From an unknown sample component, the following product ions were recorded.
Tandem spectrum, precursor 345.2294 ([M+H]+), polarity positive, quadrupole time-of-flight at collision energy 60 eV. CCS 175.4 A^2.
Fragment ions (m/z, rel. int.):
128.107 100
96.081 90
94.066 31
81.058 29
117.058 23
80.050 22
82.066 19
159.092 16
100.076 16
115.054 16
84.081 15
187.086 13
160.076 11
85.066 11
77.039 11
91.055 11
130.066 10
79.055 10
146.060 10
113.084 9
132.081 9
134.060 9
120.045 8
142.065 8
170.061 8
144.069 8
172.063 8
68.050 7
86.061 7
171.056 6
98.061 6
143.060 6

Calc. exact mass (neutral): 344.2212. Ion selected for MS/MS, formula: C19H29N4O2+. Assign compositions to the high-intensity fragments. 128.107 C7H14NO+, 96.081 C6H10N+, 94.066 C6H8N+. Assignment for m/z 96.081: C6H10N+. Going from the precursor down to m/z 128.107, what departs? C12H15N3O. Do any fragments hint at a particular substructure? 77.039 = phenyl. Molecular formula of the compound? C19H28N4O2. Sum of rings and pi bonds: 8. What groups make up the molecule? methoxy; tertiary amine; benzene ring; pyrrolidine; pyrazole. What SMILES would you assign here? COc1ccccc1-n1nccc1CN(C)CC1CC(OC)CN1C. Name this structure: {[(2S,4S)-4-methoxy-1-methylpyrrolidin-2-yl]methyl}({[1-(2-methoxyphenyl)-1H-pyrazol-5-yl]methyl})methylamine.
